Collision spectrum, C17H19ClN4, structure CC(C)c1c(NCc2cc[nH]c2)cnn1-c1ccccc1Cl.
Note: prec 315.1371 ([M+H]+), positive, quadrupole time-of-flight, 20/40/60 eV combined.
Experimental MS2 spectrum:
80.0496 100
95.0602 3
109.0764 8
110.0840 7
111.0000 3
138.0109 9
178.0423 4
180.0574 3
183.0917 7
184.0979 5
219.0691 40
236.0955 20
315.1375 46
